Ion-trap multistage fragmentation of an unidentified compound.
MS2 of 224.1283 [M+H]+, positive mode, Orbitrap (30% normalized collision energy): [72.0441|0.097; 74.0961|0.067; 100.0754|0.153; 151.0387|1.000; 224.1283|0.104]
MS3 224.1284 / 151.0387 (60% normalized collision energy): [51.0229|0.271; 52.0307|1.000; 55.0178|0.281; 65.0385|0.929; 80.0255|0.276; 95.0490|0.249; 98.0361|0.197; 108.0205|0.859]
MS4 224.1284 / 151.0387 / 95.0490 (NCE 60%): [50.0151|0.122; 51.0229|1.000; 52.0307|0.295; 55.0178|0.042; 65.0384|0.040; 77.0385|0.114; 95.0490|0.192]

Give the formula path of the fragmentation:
C12H18NO3+, minus C4H11N gives C8H7O3+, minus C2O2 gives C6H7O+
Q: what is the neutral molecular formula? C12H17NO3. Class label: Phenols / Methoxyphenols. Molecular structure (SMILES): CCN(CC)C(=O)c1ccc(O)c(OC)c1. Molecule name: Ethamivan.
